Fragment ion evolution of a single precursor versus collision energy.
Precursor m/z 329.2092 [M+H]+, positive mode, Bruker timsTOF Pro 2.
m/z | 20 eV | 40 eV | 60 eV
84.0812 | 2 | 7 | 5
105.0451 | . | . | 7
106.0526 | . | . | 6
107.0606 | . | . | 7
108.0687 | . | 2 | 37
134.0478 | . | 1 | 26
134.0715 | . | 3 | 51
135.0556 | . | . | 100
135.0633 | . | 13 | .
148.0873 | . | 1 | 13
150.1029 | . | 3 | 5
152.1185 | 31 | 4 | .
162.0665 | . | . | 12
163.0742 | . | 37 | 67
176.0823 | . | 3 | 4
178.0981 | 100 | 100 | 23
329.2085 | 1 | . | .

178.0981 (C9H12N3O+) rules the low-energy spectrum, and 135.0556 (C7H7N2O+) rules the high-energy one.
{"fragments": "178.0981 C9H12N3O+; 162.0665 C8H8N3O+; 152.1185 C8H14N3+; 148.0873 C8H10N3+; 135.0556 C7H7N2O+; 134.0715 C7H8N3+; 108.0687 C6H8N2+", "formula": "C17H24N6O", "smiles": "Cc1ccc(NC(=O)N2CCC(n3cccn3)CC2)c(N(C)C)n1"}
